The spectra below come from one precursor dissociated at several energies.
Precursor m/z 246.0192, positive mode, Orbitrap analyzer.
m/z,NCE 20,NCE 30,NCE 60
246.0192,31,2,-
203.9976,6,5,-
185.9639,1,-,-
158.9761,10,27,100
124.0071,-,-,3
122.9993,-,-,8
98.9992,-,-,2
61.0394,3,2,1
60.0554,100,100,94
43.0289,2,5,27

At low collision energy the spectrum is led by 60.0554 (CH6N3+); at high energy, 158.9761 (C7H5Cl2+) takes over.
Adduct: [M+H]+
Fragments: 158.9761 C7H5Cl2+; 60.0554 CH6N3+; 43.0289 CH3N2+
Formula: C9H9Cl2N3O
Class: Benzene and substituted derivatives / Halobenzenes
Smiles: C(N)(N)=NC(=O)Cc1c(Cl)cccc1Cl
Name: guanfacine
